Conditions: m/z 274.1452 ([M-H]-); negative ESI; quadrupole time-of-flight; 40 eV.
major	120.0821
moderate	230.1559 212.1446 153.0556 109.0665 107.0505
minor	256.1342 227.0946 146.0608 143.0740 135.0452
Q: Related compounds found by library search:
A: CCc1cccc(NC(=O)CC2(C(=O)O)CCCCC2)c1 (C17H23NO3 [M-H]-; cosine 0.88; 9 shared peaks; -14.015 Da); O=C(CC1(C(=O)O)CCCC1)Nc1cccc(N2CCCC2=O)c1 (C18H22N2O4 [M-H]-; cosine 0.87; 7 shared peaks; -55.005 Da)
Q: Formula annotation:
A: C16H21NO3
Q: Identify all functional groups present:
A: carboxylic acid, amide, benzene ring
Q: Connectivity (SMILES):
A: Cc1cccc(NC(=O)CC2(C(=O)O)CCCC2)c1C
